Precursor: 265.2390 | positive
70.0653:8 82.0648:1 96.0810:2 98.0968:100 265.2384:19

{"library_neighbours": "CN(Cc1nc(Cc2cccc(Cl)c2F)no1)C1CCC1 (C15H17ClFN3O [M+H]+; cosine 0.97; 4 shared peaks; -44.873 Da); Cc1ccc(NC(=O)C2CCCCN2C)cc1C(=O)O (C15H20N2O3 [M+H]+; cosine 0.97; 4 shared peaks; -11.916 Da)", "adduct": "[M+H]+", "formula": "C15H28N4", "precursor_ion": "C15H29N4+", "fragments": "98.0968 C6H12N+; 70.0653 C4H8N+", "rdbe": "4", "smiles": "CCc1c(NC2CCN(C)CC2)cnn1CC(C)C", "instrument": "Bruker timsTOF Pro 2", "collision_energy": "20/40/60 eV combined", "ccs": "168.9"}
